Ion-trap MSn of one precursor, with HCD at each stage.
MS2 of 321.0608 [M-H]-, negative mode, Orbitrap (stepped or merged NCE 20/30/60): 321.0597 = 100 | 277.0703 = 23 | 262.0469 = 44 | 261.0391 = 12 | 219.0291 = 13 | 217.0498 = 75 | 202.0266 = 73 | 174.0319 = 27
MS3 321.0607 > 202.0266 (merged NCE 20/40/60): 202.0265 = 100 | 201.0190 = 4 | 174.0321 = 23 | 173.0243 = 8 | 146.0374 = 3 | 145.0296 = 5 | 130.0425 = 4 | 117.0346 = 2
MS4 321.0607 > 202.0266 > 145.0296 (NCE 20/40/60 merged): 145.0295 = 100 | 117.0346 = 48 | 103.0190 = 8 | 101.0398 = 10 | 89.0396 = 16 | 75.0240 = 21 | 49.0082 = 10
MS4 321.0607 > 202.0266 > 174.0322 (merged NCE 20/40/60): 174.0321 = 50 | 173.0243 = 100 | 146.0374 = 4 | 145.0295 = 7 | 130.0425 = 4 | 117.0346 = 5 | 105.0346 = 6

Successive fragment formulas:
C15H13O8- -(C4H7O4)-> C11H6O4- -(C2HO2)-> C9H5O2-
C15H13O8- -(C4H7O4)-> C11H6O4- -(CO)-> C10H6O3-
- Chemical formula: C15H14O8
- Which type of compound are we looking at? Benzopyrans / 1-benzopyrans
- Proper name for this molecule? methyl 3,7,8-trihydroxy-3-methyl-10-oxo-1,4-dihydropyrano[4,3-b]chromene-9-carboxylate
- Propose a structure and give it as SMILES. COC(=O)c1c(O)c(O)cc2oc3c(c(=O)c12)COC(C)(O)C3
